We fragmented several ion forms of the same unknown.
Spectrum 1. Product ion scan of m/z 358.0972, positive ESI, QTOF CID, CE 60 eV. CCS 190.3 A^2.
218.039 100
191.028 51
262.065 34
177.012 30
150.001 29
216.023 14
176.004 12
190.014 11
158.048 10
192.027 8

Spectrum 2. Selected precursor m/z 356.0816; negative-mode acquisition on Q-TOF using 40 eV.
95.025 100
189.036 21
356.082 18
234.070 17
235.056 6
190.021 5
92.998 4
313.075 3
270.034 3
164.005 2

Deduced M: 357.0899 from 358.0972 as [M+H]+, 357.0889 from 356.0816 as [M-H]-.
1. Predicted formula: C16H15N5O3S
2. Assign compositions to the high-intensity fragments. from the [M+H]+ precursor, 262.065 C12H12N3O2S+; 218.039 C10H8N3OS+; 216.023 C10H6N3OS+; 191.028 C9H7N2OS+; 177.012 C8H5N2OS+
3. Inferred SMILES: O=C(Nc1ccc2nc(N3CCOCC3)sc2c1)c1ccc(=O)[nH]n1
